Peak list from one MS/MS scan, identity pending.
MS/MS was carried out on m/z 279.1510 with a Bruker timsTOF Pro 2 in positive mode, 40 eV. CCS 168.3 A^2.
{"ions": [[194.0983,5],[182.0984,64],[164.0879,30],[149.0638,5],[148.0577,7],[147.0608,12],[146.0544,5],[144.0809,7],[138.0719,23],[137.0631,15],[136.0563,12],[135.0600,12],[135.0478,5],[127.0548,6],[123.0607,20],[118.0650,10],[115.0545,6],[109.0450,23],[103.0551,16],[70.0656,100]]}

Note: [M+H]+ assumed; M = 279.1510 - 1.0073 = 278.1437 Da.
Candidates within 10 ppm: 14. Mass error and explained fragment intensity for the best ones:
C8H19FN8S -0.1 ppm, 72%
C15H19FN2O2 +2.4 ppm, 100%
C18H18N2O +6.5 ppm, 56%
C8H16F2N8O +7.9 ppm, 94%
C10H22N4O3S +8.9 ppm, 73%
Best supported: C15H19FN2O2, mass error +2.4 ppm, RDBE 7.
Proposed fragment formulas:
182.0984 C10H13FNO+, loss of C5H7NO
164.0879 C10H11FN+, loss of C5H9NO2
138.0719 C8H9FN+, loss of C7H11NO2
109.0450 C7H6F+, loss of C8H14N2O2; fluorobenzyl
70.0656 C4H8N+, loss of C11H12FNO2
Parts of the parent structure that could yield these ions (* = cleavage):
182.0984 *N1CCOC(c2ccccc2F)C1
109.0450 *C(*)c1ccccc1F
70.0656 *CNC1CC1
The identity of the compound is O=C(CNC1CC1)N1CCOC(c2ccccc2F)C1, formula C15H19FN2O2.
